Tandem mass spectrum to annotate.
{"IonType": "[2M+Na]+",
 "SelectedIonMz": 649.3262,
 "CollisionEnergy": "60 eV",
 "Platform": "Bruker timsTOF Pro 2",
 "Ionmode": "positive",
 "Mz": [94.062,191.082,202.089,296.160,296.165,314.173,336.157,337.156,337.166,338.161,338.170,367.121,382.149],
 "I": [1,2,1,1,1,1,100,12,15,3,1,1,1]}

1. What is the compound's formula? C19H23NO3
2. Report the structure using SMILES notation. Cc1cc2cc(C(=O)NCC34CCCC(C3)OC4)oc2cc1C
